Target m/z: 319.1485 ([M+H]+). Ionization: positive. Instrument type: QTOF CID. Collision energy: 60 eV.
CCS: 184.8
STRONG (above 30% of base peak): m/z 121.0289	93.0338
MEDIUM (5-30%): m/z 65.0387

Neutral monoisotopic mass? 318.1402. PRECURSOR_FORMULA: C17H23N2O2S+. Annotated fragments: 121.0289 C7H5O2+, 93.0338 C6H5O+, 65.0387 C5H5+. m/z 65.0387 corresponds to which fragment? C5H5+. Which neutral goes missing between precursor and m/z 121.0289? C10H18N2S. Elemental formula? C17H22N2O2S. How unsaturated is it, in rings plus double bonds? 8. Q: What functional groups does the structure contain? amide, benzene ring, thiazole. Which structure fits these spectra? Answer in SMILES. Cc1nc(CCNC(=O)c2ccc(OCC(C)C)cc2)cs1. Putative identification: N-[2-(2-methyl-1,3-thiazol-4-yl)ethyl]-4-(2-methylpropoxy)benzamide.
